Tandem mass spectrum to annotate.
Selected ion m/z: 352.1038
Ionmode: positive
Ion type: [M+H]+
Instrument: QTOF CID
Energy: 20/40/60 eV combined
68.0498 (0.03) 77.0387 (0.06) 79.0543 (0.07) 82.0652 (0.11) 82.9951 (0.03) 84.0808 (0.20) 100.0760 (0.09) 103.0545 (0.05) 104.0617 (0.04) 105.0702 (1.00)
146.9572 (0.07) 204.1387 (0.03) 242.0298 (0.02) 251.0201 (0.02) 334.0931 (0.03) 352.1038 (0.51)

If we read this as [M+H]+, the neutral should be 352.1038 - 1.0073 = 351.0965 Da.
Candidates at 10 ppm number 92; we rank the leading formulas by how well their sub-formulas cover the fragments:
C15H21ClF2NO2P -0.4 ppm, 100%
C17H21NO3S2 +0.7 ppm, 100%
C12H22ClN5OS2 +3.1 ppm, 100%
C11H22N5O2PS2 +3.6 ppm, 100%
C14H19F2NO5S +3.8 ppm, 100%
Result: C17H21NO3S2 (+0.7 ppm, RDBE 8). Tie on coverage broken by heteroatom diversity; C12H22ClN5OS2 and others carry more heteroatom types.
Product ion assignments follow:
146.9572 C4H3O2S2+, loss of C13H19NO
105.0702 C8H9+, loss of C9H13NO3S2
100.0760 C5H10NO+, loss of C12H12O2S2
84.0808 C5H10N+, loss of C12H12O3S2; tetrahydropyridinium (piperidine type)
82.0652 C5H8N+, loss of C12H14O3S2
79.0543 C6H7+, loss of C11H15NO3S2
77.0387 C6H5+, loss of C11H17NO3S2; phenyl
Cleavage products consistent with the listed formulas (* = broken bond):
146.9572 *S(=O)(=O)c1ccsc1
105.0702 *Cc1ccccc1C
100.0760 *OC1CCN(*)CC1
84.0808 *C1CCN(*)CC1
Formula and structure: C17H21NO3S2; s1ccc(S(=O)(=O)N2CCC(OCc3ccccc3C)CC2)c1
Exact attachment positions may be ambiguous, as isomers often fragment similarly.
